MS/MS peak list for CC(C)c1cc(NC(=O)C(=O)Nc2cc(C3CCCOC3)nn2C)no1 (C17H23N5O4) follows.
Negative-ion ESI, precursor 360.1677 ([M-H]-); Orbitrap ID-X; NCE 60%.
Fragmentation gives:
INTENSE (30-100%) at m/z 82.0167 / 110.0606 / 165.0900 / 180.1135 / 41.9981 / 125.0714.
MODERATE (5-30%) at m/z 205.1086 / 178.0979 / 234.1605 / 65.9980.
FAINT (0-5%) at m/z 152.0258 / 190.0284.
